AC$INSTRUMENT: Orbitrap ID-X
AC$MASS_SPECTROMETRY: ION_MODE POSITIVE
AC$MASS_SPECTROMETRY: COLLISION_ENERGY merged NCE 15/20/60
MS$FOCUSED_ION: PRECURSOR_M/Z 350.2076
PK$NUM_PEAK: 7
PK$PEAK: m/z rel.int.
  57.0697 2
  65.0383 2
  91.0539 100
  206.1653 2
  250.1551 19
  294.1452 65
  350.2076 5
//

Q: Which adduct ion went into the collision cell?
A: [M+H]+
Q: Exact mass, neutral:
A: 349.2002
Q: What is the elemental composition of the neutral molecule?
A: C18H27N3O4
Q: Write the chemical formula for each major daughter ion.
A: 294.1452 C14H20N3O4+, 250.1551 C13H20N3O2+, 91.0539 C7H7+
Q: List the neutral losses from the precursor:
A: C4H8 (butene) to 294.1452, C5H8O2 (a Boc group, as isobutene + CO2) to 250.1551
Q: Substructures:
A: primary amine; carbamate; benzene ring; piperidine
Q: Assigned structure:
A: CC(C)(C)OC(=O)N1CCC(NC(=O)OCc2ccccc2)C(N)C1
